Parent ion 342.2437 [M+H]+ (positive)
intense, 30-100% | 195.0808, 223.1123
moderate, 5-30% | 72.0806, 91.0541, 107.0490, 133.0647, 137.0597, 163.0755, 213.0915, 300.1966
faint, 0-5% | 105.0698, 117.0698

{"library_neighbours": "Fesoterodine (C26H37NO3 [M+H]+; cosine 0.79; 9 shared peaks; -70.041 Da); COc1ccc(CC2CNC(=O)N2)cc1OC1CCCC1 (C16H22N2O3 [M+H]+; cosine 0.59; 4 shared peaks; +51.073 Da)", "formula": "C22H31NO2", "fragments": "223.1123 C16H15O+, 213.0915 C14H13O2+, 195.0808 C14H11O+, 163.0755 C10H11O2+, 133.0647 C9H9O+", "smiles": "CC(C)N(CCC(c1ccccc1)c1cc(CO)ccc1O)C(C)C", "name": "Desfesoterodine", "instrument": "Orbitrap ID-X", "collision_energy": "NCE 45"}
